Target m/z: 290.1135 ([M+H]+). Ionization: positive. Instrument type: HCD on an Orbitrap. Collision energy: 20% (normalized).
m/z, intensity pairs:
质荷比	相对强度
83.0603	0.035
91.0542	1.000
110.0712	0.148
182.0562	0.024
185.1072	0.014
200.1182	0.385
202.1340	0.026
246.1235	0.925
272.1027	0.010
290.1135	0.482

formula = C14H15N3O4
smiles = O=C(NC(Cc1cnc[nH]1)C(=O)O)OCc1ccccc1
name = Z-His-OH
